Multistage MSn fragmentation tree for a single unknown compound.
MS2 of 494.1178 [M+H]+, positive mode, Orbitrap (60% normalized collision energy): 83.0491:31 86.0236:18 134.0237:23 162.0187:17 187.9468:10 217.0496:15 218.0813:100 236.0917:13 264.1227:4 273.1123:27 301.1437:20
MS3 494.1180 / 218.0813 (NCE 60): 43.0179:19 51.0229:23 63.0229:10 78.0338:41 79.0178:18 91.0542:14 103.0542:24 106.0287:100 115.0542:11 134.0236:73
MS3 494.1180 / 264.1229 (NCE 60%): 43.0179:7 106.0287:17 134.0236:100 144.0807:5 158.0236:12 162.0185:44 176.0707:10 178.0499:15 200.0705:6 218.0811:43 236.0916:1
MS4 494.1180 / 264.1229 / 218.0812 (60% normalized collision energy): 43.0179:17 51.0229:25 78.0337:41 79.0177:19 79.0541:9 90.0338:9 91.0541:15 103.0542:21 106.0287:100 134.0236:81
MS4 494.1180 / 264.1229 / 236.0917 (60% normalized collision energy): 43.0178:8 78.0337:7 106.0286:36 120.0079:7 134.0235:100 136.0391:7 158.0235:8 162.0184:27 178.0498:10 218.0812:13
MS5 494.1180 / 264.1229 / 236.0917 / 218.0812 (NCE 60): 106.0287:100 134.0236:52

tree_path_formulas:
C23H29BrNO6+, minus C11H17BrO3 gives C12H12NO3+
C23H29BrNO6+, minus C9H11BrO2 gives C14H18NO4+, minus C2H6O gives C12H12NO3+
C23H29BrNO6+, minus C9H11BrO2 gives C14H18NO4+, minus C2H4 gives C12H14NO4+, minus H2O gives C12H12NO3+
{"formula": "C23H28BrNO6", "smiles": "CCOC(=O)C1=C(N)OC2=C(C(=O)CC(C)(C)C2)C1c1cc(Br)c(OC)c(OCC)c1"}
